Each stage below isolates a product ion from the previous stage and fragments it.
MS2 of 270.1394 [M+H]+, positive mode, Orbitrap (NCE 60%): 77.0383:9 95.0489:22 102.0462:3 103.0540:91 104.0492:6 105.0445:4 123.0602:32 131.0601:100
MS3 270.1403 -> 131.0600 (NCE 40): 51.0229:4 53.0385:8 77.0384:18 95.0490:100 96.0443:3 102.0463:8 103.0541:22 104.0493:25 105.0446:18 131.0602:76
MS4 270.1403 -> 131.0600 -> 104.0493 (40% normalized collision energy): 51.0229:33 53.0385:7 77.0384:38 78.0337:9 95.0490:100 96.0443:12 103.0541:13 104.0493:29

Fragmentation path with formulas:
C16H17FN3+ -(C8H10FN)-> C8H7N2+ -(CHN)-> C7H6N+
{"formula": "C16H16FN3", "smiles": "CC(NCc1ccc2cn[nH]c2c1)c1ccccc1F"}
